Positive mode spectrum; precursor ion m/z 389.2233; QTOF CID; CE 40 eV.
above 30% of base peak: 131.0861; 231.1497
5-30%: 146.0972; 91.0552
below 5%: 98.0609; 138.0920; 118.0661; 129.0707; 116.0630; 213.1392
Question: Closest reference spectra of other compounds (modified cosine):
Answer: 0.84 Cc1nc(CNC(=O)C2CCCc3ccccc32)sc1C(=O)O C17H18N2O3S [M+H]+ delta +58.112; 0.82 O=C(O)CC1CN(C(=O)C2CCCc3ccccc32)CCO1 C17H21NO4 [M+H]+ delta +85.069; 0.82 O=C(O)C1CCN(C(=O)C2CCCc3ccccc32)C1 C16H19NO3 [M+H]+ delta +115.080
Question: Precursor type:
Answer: [M+H]+
Question: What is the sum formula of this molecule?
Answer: C25H28N2O2
Question: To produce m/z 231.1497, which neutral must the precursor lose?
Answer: C11H10O
Question: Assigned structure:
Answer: CC1(C(=O)N2CC(CCN3CCCC3=O)c3ccccc32)CCc2ccccc21
